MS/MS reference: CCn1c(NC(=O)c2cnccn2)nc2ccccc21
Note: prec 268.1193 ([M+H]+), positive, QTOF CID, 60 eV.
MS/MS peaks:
Mass,int [%],ion
79.0304,7,C4H3N2+
81.0459,8,C4H5N2+
90.0348,8,
92.0506,10,
105.0458,24,
117.0456,13,C7H5N2+
132.0564,46,C7H6N3+
159.0437,3,C8H5N3O+
160.0514,100,C8H6N3O+
170.0721,6,C10H8N3+
173.0597,2,C9H7N3O+
188.0826,6,C10H10N3O+
